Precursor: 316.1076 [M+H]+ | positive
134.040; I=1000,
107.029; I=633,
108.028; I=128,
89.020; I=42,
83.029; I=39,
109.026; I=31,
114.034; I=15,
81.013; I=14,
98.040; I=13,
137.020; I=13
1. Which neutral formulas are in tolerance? C14H13F4N3O (+2.7 ppm), C8H18FN5O5S (-3.0 ppm), C14H16F3N3S (-4.4 ppm), C10H20Cl2FN5O (-8.2 ppm); 50 CHNOPSFCl formulas within 10 ppm
2. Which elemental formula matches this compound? C14H13F4N3O
3. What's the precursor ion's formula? C14H14F4N3O+
4. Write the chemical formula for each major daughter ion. 134.040 C8H5FN+; 107.029 C7H4F+; 89.020 C4H3F2+
5. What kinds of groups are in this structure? amide, tertiary amine, nitrile, benzene ring, pyrrolidine, trifluoromethyl, aryl fluoride
6. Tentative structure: N#Cc1ccc(F)c(CN2CC(C(N)=O)C(C(F)(F)F)C2)c1
7. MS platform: Bruker timsTOF Pro 2
8. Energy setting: 60 eV
9. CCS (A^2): 167.5
